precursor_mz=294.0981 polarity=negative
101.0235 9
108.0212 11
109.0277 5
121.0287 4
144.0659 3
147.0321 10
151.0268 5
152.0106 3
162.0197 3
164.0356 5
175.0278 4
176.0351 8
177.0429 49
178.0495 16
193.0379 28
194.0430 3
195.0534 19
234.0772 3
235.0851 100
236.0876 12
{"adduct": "[M-H]-", "candidate_formulas": "C14H17NO6 (-0.7 ppm), C9H17F4NO5 (+3.7 ppm), C10H13N7O4 (+8.4 ppm); 29 CHNOPSFCl formulas within 10 ppm", "formula": "C14H17NO6", "smiles": "COc1ccc(O)c(C(=O)N2CCOCC2CC(=O)O)c1", "name": "2-[4-(2-hydroxy-5-methoxybenzoyl)morpholin-3-yl]acetic acid", "instrument": "Bruker timsTOF Pro 2", "collision_energy": "40 eV", "ccs": "175.3"}
